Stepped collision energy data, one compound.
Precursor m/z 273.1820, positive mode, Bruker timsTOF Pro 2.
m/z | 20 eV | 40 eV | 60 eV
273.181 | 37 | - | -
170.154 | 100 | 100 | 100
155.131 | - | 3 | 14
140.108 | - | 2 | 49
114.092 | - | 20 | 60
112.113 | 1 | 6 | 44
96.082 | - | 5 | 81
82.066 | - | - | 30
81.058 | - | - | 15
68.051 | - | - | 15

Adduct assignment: [M+H]+
Annotated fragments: 170.154 C10H20NO+; 155.131 C9H17NO+; 140.108 C8H14NO+; 114.092 C6H12NO+; 112.113 C7H14N+; 96.082 C6H10N+; 82.066 C5H8N+; 81.058 C5H7N+
MolecularFormula: C13H24N2O4
What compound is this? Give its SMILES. CC1CN(C(C(=O)NCC(=O)O)C(C)C)CC(C)O1
